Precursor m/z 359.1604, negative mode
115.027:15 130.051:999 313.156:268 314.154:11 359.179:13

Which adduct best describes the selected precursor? [M+HCOO]-
Possible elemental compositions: C13H23ClN6O (0.0 ppm), C18H22N2O3 (-2.7 ppm), C9H24FN6O3P (-3.0 ppm), C14H26N4S2 (+7.3 ppm); 33 CHNOPSFCl formulas within 10 ppm
Top-ranked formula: C18H22N2O3
Assign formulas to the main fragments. 313.156 C18H21N2O3-, 130.051 C5H8NO3-
Resolved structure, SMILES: COCC(O)CNC(=O)NC1CC1c1ccc2ccccc2c1
MS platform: Bruker timsTOF Pro 2
Which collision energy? 20 eV
CCS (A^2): 194.7
